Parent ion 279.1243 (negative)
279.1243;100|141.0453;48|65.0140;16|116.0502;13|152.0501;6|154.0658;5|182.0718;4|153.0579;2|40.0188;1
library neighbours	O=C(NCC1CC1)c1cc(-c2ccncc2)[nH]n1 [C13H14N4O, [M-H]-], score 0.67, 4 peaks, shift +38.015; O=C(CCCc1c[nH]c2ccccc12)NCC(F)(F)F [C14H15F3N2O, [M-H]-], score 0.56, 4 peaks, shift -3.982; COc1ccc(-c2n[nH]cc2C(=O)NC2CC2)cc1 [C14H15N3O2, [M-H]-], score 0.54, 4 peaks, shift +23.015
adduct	[M-H]-
candidate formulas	C8H20N6O3S (-0.7 ppm), C12H21FO6 (-2.3 ppm), C13H22F2O2S (+2.6 ppm), C16H16N4O (-3.0 ppm); 11 CHNOPSFCl formulas within 5 ppm
formula	C16H16N4O
precursor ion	C16H15N4O-
fragments	182.0718 C11H8N3-; 116.0502 C8H6N-; 65.0140 C3HN2-
groups	amide, benzene ring, indole, pyrazole
smiles	O=C(NCC1CC1)c1cc(-c2c[nH]c3ccccc23)n[nH]1
instrument	Orbitrap ID-X
collision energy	merged NCE 20/45/60
